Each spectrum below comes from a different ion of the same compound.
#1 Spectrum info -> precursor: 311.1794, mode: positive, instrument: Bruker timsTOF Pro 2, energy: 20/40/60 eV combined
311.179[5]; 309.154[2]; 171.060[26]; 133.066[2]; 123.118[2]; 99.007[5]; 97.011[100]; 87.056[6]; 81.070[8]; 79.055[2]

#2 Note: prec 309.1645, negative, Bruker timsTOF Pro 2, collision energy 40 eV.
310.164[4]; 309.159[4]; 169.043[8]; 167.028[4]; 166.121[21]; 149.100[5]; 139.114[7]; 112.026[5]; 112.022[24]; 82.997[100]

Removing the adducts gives 310.1721 from 311.1794 as [M+H]+; 310.1718 from 309.1645 as [M-H]-.
- Neutral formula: C16H26N2O2S
- Peak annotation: from the [M+H]+ precursor, 171.060 C7H11N2OS+; 97.011 C5H5S+; 87.056 C3H7N2O+; 81.070 C6H9+
- Translate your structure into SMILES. C(=O)(CNC(C)(CO)C1CCCCC1)NCc1cccs1
